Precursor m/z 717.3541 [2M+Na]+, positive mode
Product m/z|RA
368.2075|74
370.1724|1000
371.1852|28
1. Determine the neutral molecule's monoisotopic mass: 347.1821
2. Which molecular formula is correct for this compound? C16H24F3N3O2
3. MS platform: Bruker timsTOF Pro 2
4. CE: 60 eV
5. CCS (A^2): 254.6
